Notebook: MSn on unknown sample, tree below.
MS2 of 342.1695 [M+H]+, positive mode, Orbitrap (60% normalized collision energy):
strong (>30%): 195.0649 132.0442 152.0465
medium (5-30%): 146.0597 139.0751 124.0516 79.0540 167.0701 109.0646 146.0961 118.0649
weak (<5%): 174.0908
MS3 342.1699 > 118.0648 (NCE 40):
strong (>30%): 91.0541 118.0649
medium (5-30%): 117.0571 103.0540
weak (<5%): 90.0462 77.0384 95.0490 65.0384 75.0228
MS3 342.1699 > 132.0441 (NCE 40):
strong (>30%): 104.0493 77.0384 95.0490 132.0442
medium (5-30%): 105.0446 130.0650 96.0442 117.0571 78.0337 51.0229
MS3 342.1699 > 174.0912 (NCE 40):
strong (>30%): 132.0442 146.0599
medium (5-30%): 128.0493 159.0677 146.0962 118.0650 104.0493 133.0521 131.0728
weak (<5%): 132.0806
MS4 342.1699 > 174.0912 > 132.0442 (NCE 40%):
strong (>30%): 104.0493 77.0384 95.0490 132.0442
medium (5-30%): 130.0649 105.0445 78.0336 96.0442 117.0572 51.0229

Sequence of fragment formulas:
C20H24NO4+ -(C12H16O4)-> C8H8N+
C20H24NO4+ -(C12H18O3)-> C8H6NO+
C20H24NO4+ -(C9H12O3)-> C11H12NO+ -(C3H6)-> C8H6NO+
formula: C20H23NO4
smiles: COc1c(OC)cc(C(=O)N2c3ccccc3CCC2C)cc1OC
